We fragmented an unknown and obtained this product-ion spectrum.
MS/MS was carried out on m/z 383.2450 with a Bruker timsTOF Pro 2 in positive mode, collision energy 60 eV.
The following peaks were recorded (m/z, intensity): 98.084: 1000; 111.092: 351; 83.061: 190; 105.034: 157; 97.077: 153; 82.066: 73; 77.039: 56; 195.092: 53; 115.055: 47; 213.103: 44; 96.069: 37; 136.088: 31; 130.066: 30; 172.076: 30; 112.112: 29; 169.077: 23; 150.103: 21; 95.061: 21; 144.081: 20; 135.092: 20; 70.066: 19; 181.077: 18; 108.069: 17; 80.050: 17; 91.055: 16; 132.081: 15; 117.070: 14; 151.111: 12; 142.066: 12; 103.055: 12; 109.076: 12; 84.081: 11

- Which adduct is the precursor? [M+H]+
- From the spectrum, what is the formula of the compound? C22H30N4O2
- What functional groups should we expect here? amide; tertiary amine; benzene ring; piperazine
- Putative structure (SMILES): c1(-c2cc(CN3CCN(CC(=O)N4CCCCCC4)CC3)no2)ccccc1
